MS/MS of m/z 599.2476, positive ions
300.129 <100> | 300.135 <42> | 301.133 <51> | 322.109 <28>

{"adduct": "[2M+H]+", "formula": "C14H21NO4S", "instrument": "Bruker timsTOF Pro 2", "collision_energy": "20 eV", "ccs": "220.7"}
